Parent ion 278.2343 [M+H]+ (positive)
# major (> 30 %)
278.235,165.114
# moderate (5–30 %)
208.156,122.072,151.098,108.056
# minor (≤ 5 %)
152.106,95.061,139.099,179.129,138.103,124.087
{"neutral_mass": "277.2266", "formula": "C15H27N5", "fragments": "208.156 C10H18N5+; 165.114 C8H13N4+; 122.072 C6H8N3+", "smiles": "CCC(C)(C)N1CCN(c2ccnc(N(C)C)n2)CC1", "instrument": "Bruker timsTOF Pro 2", "collision_energy": "stepped 20/40/60 eV", "ccs": "173.3"}
